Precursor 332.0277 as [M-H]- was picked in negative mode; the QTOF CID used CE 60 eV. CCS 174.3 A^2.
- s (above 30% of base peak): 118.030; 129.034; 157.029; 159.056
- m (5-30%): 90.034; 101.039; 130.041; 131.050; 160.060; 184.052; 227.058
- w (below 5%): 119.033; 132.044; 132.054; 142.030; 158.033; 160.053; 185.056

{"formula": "C13H11N5O2S2", "smiles": "CSc1nnc(NC(=O)c2cc(-c3ccccc3O)n[nH]2)s1"}
